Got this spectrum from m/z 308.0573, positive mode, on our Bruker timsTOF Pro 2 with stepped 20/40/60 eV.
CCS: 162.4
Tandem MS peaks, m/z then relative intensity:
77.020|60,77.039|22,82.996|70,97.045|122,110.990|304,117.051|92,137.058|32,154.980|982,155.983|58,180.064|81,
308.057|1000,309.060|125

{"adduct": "[M+H]+", "formula": "C12H12F3NO3S", "fragments": "154.980 C6H3O3S+; 110.990 C5H3OS+; 97.045 C6H6F+", "smiles": "O=C(O)c1ccc(C(=O)N2CCCC(C(F)(F)F)C2)s1", "name": "5-[3-(trifluoromethyl)piperidine-1-carbonyl]thiophene-2-carboxylic acid"}
